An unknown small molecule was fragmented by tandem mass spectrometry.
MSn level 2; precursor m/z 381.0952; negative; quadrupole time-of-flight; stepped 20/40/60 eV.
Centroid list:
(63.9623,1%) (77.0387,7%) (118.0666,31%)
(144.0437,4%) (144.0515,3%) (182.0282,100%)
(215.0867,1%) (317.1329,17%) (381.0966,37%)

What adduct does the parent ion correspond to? [M-H]-
Formula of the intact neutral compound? C17H22N2O4S2
Putative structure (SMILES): O=C(NC1CCOC2(CCSC2)C1)NC1CS(=O)(=O)c2ccccc21
